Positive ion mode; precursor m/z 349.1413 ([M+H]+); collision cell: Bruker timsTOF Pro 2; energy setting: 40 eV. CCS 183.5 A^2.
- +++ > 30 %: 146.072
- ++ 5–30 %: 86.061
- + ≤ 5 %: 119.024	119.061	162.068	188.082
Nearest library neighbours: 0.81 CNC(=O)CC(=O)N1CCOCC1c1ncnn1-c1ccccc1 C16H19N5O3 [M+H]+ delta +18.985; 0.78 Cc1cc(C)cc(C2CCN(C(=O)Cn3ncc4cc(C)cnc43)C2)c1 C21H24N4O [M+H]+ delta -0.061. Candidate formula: C18H16N6O2. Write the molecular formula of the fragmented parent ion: C18H17N6O2+. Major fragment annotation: 188.082 C10H10N3O+, 146.072 C8H8N3+, 86.061 C4H8NO+. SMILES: N#Cc1c[nH]c(C(=O)N2CCOCC2c2ncnn2-c2ccccc2)c1.
